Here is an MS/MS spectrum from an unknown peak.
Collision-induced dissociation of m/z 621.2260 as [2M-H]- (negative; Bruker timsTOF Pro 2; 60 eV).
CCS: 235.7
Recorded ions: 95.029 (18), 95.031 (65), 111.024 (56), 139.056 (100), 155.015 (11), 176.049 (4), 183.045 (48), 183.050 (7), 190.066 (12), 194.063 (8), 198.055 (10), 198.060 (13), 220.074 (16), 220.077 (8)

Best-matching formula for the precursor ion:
C30H35F2N2O10-
Write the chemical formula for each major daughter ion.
198.055 C12H8NO2-, 194.063 C10H9FNO2-, 95.029 C6H4F-
Which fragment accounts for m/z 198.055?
C12H8NO2-
Assigned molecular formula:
C15H18FNO5
Annotated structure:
CCOc1c(F)cccc1C(=O)N1CCOC(CC(=O)O)C1
Which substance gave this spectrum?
2-[4-(2-ethoxy-3-fluorobenzoyl)morpholin-2-yl]acetic acid
